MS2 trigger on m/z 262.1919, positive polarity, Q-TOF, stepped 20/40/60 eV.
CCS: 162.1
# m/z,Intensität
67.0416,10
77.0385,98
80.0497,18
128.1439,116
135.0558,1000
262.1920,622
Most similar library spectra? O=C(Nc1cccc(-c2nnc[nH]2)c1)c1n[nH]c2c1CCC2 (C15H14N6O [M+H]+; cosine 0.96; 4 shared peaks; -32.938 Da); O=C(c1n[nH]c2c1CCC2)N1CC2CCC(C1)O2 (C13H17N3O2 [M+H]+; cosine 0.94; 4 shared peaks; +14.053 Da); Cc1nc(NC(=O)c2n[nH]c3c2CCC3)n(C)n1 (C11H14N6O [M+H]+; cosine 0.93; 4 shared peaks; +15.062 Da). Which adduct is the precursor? [M+H]+. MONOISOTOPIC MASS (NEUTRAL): 261.1841. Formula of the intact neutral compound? C15H23N3O. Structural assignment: CCC1CCCN(C(=O)c2n[nH]c3c2CCC3)CC1. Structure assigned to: 1-{1H,4H,5H,6H-cyclopenta[c]pyrazole-3-carbonyl}-4-ethylazepane.
